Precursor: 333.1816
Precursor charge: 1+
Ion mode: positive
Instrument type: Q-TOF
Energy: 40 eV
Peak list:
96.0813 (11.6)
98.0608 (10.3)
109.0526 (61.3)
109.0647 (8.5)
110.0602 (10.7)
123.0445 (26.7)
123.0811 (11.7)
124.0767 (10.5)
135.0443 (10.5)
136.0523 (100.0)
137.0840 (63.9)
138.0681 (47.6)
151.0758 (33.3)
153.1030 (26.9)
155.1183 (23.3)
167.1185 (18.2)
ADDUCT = [M+H]+
FORMULA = C18H24N2O4
GROUPS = amide; lactam; methoxy; benzene ring; piperidine
SMILES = COc1cc(C)ccc1OCC(=O)N1CCCC2C(=O)N(C)CC21
NAME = (4aR,7aS)-1-[2-(2-methoxy-4-methylphenoxy)acetyl]-6-methyl-octahydro-1H-pyrrolo[3,4-b]pyridin-5-one
